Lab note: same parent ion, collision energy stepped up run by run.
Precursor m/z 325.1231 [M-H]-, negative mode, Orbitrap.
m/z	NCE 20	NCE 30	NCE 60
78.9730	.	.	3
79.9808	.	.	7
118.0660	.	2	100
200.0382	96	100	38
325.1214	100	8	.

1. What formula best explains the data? C15H22N2O4S
2. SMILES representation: CC(O)c1ccc(S(=O)(=O)NC(=O)NC2CCCCC2)cc1
3. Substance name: Hydroxyhexamide
